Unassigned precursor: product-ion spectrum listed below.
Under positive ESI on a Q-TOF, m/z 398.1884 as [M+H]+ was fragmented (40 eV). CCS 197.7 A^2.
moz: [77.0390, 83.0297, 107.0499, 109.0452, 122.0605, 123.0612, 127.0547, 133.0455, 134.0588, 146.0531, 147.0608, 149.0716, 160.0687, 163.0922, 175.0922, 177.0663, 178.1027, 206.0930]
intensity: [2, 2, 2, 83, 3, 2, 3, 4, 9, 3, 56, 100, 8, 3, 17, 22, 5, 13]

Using [M+H]+, the arithmetic 398.1884 - 1.0073 gives 397.1811 Da for M.
Tolerance 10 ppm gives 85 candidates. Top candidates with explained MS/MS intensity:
C19H25F2N3O4 -0.5 ppm, 100%
C15H24FN9OS +0.7 ppm, 100%
C20H29FNO4P -1.8 ppm, 100%
C13H26F2N7O3P +2.1 ppm, 100%
C22H24FN3O3 +2.4 ppm, 100%
Tie-break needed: C22H24FN3O3 = C19H25F2N3O4 on fragment coverage. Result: C22H24FN3O3 (+2.4 ppm, RDBE 12).
Interpretation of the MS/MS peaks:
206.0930 C10H12N3O2+, loss of C12H13FO
177.0663 C9H9N2O2+, loss of C13H16FNO
175.0922 C12H12F+, loss of C10H13N3O3
147.0608 C10H8F+, loss of C12H17N3O3
109.0452 C7H6F+, loss of C15H19N3O3; fluorobenzyl
Possible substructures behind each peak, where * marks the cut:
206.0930 *NCc1nc(-c2ccc(OC)cc2)no1
177.0663 *c1nc(-c2ccc(OC)cc2)no1
109.0452 *Cc1ccc(F)cc1
Solution: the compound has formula C22H24FN3O3 and SMILES C1COCCC1(Cc1ccc(F)cc1)NCc1nc(-c2ccc(OC)cc2)no1.
